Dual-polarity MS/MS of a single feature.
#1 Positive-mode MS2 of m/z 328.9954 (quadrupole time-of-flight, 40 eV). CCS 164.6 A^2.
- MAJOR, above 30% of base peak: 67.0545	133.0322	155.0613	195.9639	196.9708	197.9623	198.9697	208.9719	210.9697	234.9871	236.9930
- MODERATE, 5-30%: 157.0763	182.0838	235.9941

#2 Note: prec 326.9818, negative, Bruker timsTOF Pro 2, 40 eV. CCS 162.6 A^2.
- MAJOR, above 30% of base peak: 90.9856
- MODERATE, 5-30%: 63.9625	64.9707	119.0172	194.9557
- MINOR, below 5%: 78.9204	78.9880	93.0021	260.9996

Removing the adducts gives 327.9881 from 328.9954 as [M+H]+, 327.9891 from 326.9818 as [M-H]-.
formula: C12H13BrN2O2S
fragments: from the [M+H]+ precursor, 234.9871 C10H8BrN2+, 208.9719 C8H6BrN2+, 196.9708 C7H6BrN2+, 155.0613 C10H7N2+, 67.0545 C5H7+
smiles: N#Cc1cc(Br)ccc1NCC1CCCS1(=O)=O
